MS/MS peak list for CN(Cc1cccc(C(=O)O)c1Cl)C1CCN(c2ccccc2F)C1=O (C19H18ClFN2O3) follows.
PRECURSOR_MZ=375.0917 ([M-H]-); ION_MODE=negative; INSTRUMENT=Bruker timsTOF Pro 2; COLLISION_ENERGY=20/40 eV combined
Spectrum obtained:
>30%	125.017 [C7H6Cl-]
5-30%	331.101 [C18H17ClFN2O-] 205.079
<5%	280.102 110.041 [C6H5FN-]
